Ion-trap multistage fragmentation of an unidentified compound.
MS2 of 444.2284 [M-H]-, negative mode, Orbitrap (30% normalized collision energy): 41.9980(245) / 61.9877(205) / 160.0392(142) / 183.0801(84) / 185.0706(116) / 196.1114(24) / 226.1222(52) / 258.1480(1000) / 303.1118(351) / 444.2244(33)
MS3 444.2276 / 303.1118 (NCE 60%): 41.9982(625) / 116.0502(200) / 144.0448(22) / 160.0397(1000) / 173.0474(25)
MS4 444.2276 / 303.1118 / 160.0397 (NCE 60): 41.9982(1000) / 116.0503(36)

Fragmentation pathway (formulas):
C27H30N3O3-, minus C8H15NO gives C19H15N2O2-, minus C10H9N gives C9H6NO2-
1. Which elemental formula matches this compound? C27H31N3O3
2. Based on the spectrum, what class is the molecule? Isoquinolines and derivatives / Isoquinolones and derivatives
3. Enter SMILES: COCCN1C(=O)c2ccccc2C(C(=O)NCCc2c[nH]c3ccccc23)C12CCCC2
